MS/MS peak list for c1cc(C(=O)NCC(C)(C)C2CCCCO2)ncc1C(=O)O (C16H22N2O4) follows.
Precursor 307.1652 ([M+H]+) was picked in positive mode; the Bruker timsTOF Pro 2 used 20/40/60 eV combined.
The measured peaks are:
m_z: [179.0457,122.0240,307.1657,150.0191,167.0457,140.0347,123.1174,81.0705]
i: [1000,985,542,367,229,78,75,62]
